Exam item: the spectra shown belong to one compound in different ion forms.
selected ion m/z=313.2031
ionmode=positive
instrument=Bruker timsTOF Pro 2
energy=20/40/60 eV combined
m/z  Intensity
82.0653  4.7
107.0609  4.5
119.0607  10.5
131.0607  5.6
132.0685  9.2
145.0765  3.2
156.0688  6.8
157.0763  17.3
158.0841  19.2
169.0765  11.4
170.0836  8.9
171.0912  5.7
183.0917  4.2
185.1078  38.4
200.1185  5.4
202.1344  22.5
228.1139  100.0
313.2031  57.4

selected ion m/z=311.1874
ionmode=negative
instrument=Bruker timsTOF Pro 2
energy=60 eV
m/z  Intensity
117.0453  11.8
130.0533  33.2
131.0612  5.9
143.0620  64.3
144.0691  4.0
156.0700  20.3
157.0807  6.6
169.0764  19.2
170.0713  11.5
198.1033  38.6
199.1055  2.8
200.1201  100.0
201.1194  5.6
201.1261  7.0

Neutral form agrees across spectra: 312.1958 from 313.2031 as [M+H]+, 312.1947 from 311.1874 as [M-H]-.
Formula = C18H24N4O
Fragments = from the [M+H]+ precursor, 228.1139 C13H14N3O+; 202.1344 C12H16N3+; 185.1078 C12H13N2+; 158.0841 C10H10N2+; 157.0763 C10H9N2+
Smiles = O=C(NCC1CCC1)N1CCC(c2nc3ccccc3[nH]2)CC1
Name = 4-(1H-1,3-benzodiazol-2-yl)-N-(cyclobutylmethyl)piperidine-1-carboxamide
